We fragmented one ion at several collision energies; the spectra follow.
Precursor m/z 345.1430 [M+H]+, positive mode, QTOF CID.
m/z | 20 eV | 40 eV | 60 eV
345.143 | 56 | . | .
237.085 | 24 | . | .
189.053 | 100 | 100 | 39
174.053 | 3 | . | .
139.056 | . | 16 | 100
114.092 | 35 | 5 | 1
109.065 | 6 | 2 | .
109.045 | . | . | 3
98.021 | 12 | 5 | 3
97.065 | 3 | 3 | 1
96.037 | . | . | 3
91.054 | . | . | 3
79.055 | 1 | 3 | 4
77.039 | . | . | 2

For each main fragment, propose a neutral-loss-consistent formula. 237.085 C9H12F3N2O2+, 189.053 C9H8F3O+, 114.092 C6H12NO+, 98.021 C2H3F3N+. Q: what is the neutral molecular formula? C16H19F3N2O3. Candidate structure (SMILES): COc1ccc(C(NC(=O)NC2CC3CCC2O3)C(F)(F)F)cc1. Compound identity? 3-{7-oxabicyclo[2.2.1]heptan-2-yl}-1-[2,2,2-trifluoro-1-(4-methoxyphenyl)ethyl]urea.
